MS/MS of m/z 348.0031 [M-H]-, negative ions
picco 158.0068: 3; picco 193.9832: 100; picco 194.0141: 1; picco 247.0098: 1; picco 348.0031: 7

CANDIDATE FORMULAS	C8H11F3N3O5PS (-1.5 ppm), C15H12ClN3OS2 (-1.9 ppm), C16H7N5OS2 (+3.4 ppm); 61 CHNOPSFCl formulas within 5 ppm
FORMULA	C15H12ClN3OS2
FRAGMENTS	193.9832 C9H5ClNS-
SMILES	CC(=O)Nc1nc(CSc2ccnc3cc(Cl)ccc23)cs1
INSTRUMENT	Orbitrap ID-X
COLLISION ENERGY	merged NCE 15/20/60
